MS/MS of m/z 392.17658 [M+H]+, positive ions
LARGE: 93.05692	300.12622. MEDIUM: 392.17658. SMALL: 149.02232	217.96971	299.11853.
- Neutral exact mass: 391.1685
- Which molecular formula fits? C26H21N3O
- What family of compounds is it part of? Organoheterocyclic compounds > Indoles and derivatives
- What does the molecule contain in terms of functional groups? lactam, benzene ring, pyridine
- Putative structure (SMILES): O=C1N(c2ccccc2)c2ccccc2C1(Cc1ccncc1)Cc1ccncc1
- Name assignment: Linopirdine
- Which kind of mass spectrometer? Orbitrap ID-X
- Which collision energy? NCE 30
